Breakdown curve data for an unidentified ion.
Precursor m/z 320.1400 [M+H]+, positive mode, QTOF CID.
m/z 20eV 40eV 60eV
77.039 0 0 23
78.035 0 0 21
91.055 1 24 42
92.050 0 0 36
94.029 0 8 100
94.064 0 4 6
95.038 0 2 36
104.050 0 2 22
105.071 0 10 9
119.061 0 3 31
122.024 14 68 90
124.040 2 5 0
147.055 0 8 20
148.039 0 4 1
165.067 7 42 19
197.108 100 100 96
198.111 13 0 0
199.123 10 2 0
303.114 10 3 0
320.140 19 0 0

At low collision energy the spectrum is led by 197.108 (C13H13N2+); at high energy, 94.029 (C5H4NO+) takes over.
FRAGMENTS	197.108 C13H13N2+, 165.067 C8H9N2O2+, 147.055 C8H7N2O+, 122.024 C6H4NO2+, 119.061 C7H7N2+, 104.050 C7H6N+, 95.038 C5H5NO+, 94.029 C5H4NO+
FORMULA	C19H17N3O2
SMILES	O=C(c1ccc(O)nc1)N1CCn2cccc2C1c1ccccc1
